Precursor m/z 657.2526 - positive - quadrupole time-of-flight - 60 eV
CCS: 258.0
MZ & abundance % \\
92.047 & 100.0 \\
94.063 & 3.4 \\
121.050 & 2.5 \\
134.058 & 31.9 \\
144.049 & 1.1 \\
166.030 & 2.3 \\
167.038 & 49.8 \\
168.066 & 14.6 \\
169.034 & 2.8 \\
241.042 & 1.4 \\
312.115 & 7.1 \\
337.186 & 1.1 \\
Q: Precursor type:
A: [2M+Na]+
Q: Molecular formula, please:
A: C15H19N5OS
Q: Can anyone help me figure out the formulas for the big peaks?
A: 134.058 C6H9NNaO+, 94.063 C4H9NNa+, 92.047 C4H7NNa+
Q: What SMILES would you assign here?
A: Cc1ccc(-n2nnnc2SCC(=O)N2CCCC2)cc1C
